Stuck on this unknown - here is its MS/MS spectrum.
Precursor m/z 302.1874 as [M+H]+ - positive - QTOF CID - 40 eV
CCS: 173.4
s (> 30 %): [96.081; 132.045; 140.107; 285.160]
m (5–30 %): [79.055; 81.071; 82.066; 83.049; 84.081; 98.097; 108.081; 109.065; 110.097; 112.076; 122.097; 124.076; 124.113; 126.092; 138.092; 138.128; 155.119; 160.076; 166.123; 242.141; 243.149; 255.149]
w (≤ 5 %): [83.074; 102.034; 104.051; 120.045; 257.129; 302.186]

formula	C17H23N3O2
groups	amide; tertiary amine; nitrile; benzene ring; piperidine
smiles	C1CC(CC(N)=O)CN(CCCOc2cccc(C#N)c2)C1
